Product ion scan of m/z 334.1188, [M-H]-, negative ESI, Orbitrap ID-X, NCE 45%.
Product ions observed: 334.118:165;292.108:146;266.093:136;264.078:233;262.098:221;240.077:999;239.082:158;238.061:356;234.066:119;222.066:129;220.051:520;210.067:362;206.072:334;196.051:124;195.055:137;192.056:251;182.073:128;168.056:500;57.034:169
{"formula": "C19H17N3O3", "rdbe": "13", "smiles": "Cc1ccc(CNc2ncnc3ccc(-c4ccc(CO)o4)cc23)o1"}
